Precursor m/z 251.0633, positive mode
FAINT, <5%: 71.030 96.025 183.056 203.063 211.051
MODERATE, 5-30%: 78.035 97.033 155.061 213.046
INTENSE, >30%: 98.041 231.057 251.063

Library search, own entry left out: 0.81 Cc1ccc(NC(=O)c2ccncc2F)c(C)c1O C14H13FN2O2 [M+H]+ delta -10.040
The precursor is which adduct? [M+H]+
Monoisotopic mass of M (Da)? 250.0554
Candidate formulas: C12H8F2N2O2 (+2.6 ppm), C12H11FN2OS (-6.4 ppm), C6H10F4N2O4 (-6.6 ppm), C6H11ClN6O3 (-8.4 ppm); 23 CHNOPSFCl formulas within 10 ppm
Top-ranked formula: C12H8F2N2O2
Any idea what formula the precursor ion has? C12H9F2N2O2+
Annotated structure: c1(O)cc(F)cc(NC(=O)c2ccncc2F)c1
Which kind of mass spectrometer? Bruker timsTOF Pro 2
Energy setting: 20/40/60 eV combined
CCS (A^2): 161.0
